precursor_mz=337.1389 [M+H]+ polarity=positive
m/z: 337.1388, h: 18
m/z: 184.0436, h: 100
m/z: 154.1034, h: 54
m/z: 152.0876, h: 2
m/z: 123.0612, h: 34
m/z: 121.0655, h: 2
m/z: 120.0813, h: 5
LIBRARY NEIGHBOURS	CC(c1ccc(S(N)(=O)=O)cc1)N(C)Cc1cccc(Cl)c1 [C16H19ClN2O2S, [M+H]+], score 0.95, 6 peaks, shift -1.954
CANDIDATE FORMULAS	C13H24ClF3O4 (+0.3 ppm), C12H24F3O5P (+0.8 ppm), C17H21FN2O2S (+2.5 ppm), C11H21ClF4N4O (-7.1 ppm); 65 CHNOPSFCl formulas within 10 ppm
FORMULA	C17H21FN2O2S
FRAGMENTS	184.0436 C8H10NO2S+; 154.1034 C9H13FN+; 123.0612 C8H8F+; 120.0813 C8H10N+
SMILES	Cc1ccc(F)cc1CN(C)C(C)c1ccc(S(N)(=O)=O)cc1
INSTRUMENT	Bruker timsTOF Pro 2
COLLISION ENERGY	20 eV
CCS	182.3
